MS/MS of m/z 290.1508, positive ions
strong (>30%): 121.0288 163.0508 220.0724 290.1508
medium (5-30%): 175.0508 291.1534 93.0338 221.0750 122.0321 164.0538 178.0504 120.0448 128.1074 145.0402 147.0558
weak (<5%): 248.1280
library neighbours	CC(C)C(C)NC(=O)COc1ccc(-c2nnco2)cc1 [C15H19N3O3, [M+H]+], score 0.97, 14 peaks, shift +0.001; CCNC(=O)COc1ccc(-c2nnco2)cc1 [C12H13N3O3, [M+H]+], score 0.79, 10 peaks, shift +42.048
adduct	[M+H]+
formula	C15H19N3O3
fragments	220.0724 C10H10N3O3+, 175.0508 C9H7N2O2+, 163.0508 C8H7N2O2+, 120.0448 C7H6NO+, 93.0338 C6H5O+
smiles	CCC(CC)NC(=O)COc1ccc(-c2nnco2)cc1
name	2-[4-(1,3,4-oxadiazol-2-yl)phenoxy]-N-(pentan-3-yl)acetamide
instrument	Bruker timsTOF Pro 2
collision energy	20/40/60 eV combined
ccs	176.2
